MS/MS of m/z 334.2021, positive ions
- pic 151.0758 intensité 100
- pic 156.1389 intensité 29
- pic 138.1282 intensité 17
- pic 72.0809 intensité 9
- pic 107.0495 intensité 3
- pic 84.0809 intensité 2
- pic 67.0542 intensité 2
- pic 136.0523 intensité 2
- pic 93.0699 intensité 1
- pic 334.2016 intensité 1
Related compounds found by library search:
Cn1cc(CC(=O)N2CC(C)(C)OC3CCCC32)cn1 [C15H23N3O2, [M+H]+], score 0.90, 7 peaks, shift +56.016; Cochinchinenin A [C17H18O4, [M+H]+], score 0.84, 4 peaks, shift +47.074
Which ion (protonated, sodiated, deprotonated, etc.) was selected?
[M+H]+
Neutral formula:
C19H27NO4
What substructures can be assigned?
amide; methoxy; benzene ring; morpholine
Structure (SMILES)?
COc1ccc(CC(=O)N2CC(C)(C)OC3CCCC32)cc1OC
Chemical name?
1-[(4aR,7aR)-2,2-dimethyl-octahydrocyclopenta[b][1,4]oxazin-4-yl]-2-(3,4-dimethoxyphenyl)ethan-1-one
Instrument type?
Bruker timsTOF Pro 2
Which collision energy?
40 eV
CCS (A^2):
185.3
